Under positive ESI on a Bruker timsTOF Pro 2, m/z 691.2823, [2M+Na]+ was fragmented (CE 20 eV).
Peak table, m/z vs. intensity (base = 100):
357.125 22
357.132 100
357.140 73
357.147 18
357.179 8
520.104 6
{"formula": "C16H22N4O2S"}
